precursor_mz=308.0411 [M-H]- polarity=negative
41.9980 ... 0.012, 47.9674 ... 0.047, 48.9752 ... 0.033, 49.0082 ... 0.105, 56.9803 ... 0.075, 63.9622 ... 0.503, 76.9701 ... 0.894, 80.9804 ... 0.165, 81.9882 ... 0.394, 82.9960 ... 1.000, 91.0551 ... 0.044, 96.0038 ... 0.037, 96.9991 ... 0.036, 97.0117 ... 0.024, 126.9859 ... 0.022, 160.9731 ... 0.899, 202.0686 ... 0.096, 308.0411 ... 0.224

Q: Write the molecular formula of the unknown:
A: C14H15NO3S2
Q: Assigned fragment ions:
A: 160.9731 C5H5O2S2-, 82.9960 C4H3S-, 76.9701 CHO2S-
Q: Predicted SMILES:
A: O=C(CS(=O)(=O)c1cccs1)NCCc1ccccc1
Q: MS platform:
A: Orbitrap ID-X, MSn scans merged into one pseudo-MS2
Q: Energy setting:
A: merged NCE 20/30/40/60
